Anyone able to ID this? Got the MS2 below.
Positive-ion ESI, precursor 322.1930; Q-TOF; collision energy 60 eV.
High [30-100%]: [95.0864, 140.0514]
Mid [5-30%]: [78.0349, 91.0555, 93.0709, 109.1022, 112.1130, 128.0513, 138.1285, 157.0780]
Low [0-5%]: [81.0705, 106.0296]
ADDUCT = [M+H]+
PRECURSOR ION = C17H25FN3O2+
FRAGMENTS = 140.0514 C7H7FNO+; 138.1285 C9H16N+; 128.0513 C6H7FNO+; 109.1022 C8H13+; 95.0864 C7H11+
FORMULA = C17H24FN3O2
SMILES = COc1ccnc(CNC(=O)C2CNCC23CCCCC3)c1F
NAME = N-[(3-fluoro-4-methoxypyridin-2-yl)methyl]-2-azaspiro[4.5]decane-4-carboxamide
